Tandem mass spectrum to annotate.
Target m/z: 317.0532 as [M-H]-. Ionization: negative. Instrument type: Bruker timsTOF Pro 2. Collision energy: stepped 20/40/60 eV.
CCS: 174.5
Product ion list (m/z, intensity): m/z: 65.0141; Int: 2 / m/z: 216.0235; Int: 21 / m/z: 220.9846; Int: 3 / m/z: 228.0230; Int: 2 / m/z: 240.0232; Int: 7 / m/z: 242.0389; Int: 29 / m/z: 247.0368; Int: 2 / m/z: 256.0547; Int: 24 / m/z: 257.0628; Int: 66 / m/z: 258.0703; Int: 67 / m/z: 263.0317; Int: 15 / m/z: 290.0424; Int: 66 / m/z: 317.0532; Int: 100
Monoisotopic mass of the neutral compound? 318.0609. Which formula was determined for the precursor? C14H13N4OS2-. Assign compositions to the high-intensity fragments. 290.0424 C13H12N3OS2-. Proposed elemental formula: C14H14N4OS2. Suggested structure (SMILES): CC1CCc2c(sc3nc(Cc4cnsn4)[nH]c(=O)c23)C1.
